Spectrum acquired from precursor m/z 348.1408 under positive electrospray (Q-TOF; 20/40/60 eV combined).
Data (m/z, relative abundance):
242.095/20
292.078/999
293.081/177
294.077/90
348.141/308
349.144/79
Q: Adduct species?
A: [M+Na]+
Q: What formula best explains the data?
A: C17H24FNO2S
Q: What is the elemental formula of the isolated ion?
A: C17H24FNNaO2S+
Q: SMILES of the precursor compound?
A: CC(C)(C)S(=O)CCNC(=O)C1(c2cccc(F)c2)CCC1
